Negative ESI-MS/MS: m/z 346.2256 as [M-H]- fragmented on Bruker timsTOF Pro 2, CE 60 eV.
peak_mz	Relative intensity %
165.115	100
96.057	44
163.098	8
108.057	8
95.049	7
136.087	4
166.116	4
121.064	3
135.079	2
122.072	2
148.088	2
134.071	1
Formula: C18H29N5O2
Smiles: Cc1nc(C2CCCN(C(=O)CNC(=O)CCC3CCCC3)C2)n[nH]1
Name: 3-cyclopentyl-N-{2-[3-(5-methyl-1H-1,2,4-triazol-3-yl)piperidin-1-yl]-2-oxoethyl}propanamide
